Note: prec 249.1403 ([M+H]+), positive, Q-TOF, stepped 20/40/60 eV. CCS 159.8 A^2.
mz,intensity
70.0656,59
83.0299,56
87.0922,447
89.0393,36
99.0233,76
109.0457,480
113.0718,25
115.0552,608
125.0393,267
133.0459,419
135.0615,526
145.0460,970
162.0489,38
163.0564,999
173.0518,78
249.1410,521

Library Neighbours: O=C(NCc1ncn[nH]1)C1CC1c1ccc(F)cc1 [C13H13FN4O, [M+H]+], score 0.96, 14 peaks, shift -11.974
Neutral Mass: 248.1325
Candidate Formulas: C16H21Cl (-0.6 ppm), C14H17FN2O (+2.1 ppm), C13H22ClFO (-5.2 ppm), C14H20N2S (-6.8 ppm), C9H17F5N2 (+7.4 ppm); 10 CHNOPSFCl formulas within 10 ppm
Formula: C14H17FN2O
Smiles: NC1CCN(C(=O)C2CC2c2cccc(F)c2)C1
